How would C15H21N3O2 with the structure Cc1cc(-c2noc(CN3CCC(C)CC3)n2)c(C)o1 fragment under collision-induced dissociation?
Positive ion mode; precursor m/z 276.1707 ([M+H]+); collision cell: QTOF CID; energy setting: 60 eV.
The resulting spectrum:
Dominant (above 30% of base peak): 70.0663 [C4H8N+]	112.1126 [C7H14N+]. Intermediate (5-30%): 69.0709 [C5H9+]. Minor (below 5%): 97.0895 [C6H11N+]	110.0970 [C7H12N+].
